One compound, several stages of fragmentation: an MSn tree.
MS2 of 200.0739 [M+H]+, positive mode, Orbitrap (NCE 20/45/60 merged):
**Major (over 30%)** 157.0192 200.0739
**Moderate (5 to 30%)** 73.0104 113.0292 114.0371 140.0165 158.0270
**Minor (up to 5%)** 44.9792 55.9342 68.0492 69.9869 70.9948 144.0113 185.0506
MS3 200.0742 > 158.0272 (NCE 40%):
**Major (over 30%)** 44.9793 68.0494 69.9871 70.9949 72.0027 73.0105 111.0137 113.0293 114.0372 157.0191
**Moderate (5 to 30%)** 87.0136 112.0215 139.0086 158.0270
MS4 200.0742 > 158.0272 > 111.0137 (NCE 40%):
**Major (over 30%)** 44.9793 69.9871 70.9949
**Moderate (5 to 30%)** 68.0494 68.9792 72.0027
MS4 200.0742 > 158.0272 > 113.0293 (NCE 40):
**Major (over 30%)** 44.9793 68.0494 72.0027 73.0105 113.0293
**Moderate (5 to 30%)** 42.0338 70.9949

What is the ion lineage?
C9H14NO2S+ -(C3H6)-> C6H8NO2S+ -(CH3O2)-> C5H5NS+
C9H14NO2S+ -(C3H6)-> C6H8NO2S+ -(CHO2)-> C5H7NS+
{"formula": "C9H13NO2S", "smiles": "Cc1nc(CC(C)C)sc1C(=O)O", "name": "4-methyl-2-(2-methylpropyl)-1,3-thiazole-5-carboxylic acid"}
